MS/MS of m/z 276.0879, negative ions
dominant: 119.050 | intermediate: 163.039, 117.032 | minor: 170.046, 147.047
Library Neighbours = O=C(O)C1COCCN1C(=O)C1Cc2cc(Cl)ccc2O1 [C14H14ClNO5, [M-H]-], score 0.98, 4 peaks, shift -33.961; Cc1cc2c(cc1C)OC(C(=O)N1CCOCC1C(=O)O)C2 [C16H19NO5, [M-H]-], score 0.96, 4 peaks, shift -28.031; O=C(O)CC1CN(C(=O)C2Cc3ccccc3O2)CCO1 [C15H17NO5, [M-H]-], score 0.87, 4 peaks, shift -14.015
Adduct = [M-H]-
Neutral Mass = 277.0950
Formula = C14H15NO5
Groups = carboxylic acid; amide; benzene ring; morpholine
Smiles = O=C(O)C1COCCN1C(=O)C1Cc2ccccc2O1
Instrument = Bruker timsTOF Pro 2
Collision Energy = 40 eV
Ccs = 173.8
